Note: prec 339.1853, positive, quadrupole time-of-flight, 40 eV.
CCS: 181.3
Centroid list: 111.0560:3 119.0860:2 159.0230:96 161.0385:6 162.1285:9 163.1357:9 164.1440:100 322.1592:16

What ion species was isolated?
[M+H]+
Monoisotopic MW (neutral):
338.1776
What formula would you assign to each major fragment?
322.1592 C16H24N3O2S+, 164.1440 C11H18N+, 162.1285 C11H16N+
Give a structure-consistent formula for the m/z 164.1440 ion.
C11H18N+
Neutral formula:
C16H26N4O2S
What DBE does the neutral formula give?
6
Moieties:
primary amine, sulfonamide, pyrazole
Enter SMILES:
Cc1n[nH]c(C)c1S(=O)(=O)NCC1(N)C2CC3CC(C2)CC1C3
